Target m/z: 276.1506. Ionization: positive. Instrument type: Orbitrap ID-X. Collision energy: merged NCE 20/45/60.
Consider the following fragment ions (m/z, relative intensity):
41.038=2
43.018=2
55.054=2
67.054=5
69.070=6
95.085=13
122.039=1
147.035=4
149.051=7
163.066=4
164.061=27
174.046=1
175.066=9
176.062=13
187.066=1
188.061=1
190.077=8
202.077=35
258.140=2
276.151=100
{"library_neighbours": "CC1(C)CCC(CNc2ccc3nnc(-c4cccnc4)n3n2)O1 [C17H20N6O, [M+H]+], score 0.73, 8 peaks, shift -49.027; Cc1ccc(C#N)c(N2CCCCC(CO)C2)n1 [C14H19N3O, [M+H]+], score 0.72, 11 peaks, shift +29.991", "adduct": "[M+H]+", "neutral_mass": "275.1434", "formula": "C15H18FN3O", "rdbe": "8", "smiles": "CC1(C)CCC(CNc2ncnc3ccc(F)cc23)O1"}
